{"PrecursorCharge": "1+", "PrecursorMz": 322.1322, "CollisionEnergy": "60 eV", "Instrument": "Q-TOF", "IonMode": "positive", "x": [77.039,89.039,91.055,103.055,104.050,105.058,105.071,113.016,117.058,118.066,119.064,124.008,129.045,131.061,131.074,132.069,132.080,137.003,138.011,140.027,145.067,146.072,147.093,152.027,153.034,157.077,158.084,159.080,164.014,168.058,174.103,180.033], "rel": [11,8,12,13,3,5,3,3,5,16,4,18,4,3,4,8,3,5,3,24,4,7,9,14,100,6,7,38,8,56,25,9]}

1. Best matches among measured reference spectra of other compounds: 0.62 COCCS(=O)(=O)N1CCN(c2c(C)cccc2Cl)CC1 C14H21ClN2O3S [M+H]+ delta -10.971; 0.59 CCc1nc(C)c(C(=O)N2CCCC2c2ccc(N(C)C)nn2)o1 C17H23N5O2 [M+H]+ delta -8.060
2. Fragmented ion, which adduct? [M+H]+
3. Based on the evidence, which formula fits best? C16H20ClN3O2
4. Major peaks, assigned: 174.103 C10H12N3+; 168.058 C9H11ClN+; 140.027 C7H7ClN+
5. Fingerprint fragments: 91.055 = benzyl/tropylium, 77.039 = phenyl
6. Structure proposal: CCc1ccc(NCc2noc(C3CCOCC3)n2)cc1Cl
